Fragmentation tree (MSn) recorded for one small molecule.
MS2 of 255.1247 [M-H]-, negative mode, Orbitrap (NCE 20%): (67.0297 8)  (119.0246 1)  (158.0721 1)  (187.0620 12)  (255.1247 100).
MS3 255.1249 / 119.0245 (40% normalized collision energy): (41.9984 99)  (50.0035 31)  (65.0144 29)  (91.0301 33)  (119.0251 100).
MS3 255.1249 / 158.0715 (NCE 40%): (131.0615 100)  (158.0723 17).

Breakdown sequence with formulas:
C14H15N4O-, minus C8H12N2 gives C6H3N2O-
C14H15N4O-, minus C5H7NO gives C9H8N3-
1. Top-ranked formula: C14H16N4O
2. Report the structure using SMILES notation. O=C(Nc1ccncc1)c1ccnn1C1CCCC1
